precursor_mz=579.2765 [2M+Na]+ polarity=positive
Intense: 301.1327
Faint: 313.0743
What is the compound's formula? C15H19FN2O2. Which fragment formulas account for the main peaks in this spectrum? 301.1327 C15H19FN2NaO2+. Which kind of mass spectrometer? Bruker timsTOF Pro 2. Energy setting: stepped 20/40/60 eV. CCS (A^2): 222.1.
